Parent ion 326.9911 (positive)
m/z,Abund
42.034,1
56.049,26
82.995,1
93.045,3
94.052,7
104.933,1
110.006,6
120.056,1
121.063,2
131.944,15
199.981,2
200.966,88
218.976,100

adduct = [M+H]+
neutral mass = 325.9837
formula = C11H11BrN4OS
fragments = 200.966 C6H6BrN2O+, 110.006 C5H4NS+, 94.052 C5H6N2+
smiles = Cc1c(Br)c(C(=O)NN=Cc2ccsc2)nn1C
instrument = Orbitrap ID-X
collision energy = 60% (normalized)
